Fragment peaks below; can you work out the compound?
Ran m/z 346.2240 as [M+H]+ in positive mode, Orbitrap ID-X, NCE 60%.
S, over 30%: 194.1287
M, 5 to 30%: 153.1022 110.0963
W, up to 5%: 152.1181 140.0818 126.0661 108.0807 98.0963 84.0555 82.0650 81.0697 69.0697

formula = C18H27N5O2
smiles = Cc1nc(CN2CCC(COc3ccc(C(C)(C)C)nn3)CC2)no1
